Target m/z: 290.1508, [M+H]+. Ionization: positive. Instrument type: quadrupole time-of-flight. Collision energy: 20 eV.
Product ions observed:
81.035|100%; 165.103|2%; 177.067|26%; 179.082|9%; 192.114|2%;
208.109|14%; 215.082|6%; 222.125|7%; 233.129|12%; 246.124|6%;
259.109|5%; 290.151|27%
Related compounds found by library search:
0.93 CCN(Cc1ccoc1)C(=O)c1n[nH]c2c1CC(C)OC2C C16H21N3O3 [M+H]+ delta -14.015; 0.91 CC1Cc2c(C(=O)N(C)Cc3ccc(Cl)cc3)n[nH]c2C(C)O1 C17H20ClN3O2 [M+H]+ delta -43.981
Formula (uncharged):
C15H19N3O3
Q: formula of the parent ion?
C15H20N3O3+
Assign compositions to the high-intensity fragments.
208.109 C10H14N3O2+; 177.067 C9H9N2O2+; 81.035 C5H5O+
How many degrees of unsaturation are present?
8
Structure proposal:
c1cocc1CN(C)C(=O)c1n[nH]c2c1CC(C)OC2C
